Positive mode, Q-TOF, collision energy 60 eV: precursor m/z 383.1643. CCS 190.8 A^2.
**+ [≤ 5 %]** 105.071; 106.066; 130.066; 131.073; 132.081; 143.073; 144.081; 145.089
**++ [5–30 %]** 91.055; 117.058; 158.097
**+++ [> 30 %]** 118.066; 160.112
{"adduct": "[M+H]+", "formula": "C21H23ClN4O", "name": "{[5-(2-chlorophenyl)-1,3,4-oxadiazol-2-yl]methyl}(methyl){[2-(pyrrolidin-1-yl)phenyl]methyl}amine", "smiles": "CN(Cc1nnc(-c2ccccc2Cl)o1)Cc1ccccc1N1CCCC1"}
